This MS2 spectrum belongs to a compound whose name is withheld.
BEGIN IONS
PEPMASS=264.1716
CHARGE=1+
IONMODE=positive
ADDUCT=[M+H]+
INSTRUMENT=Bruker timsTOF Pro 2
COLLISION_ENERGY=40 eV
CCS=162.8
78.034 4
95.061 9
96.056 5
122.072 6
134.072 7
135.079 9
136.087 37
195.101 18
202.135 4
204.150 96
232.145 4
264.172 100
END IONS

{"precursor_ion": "C14H22N3O2+", "formula": "C14H21N3O2", "smiles": "C1CCC(Cc2nnc3n2CCC(C(=O)OC)C3)C1"}
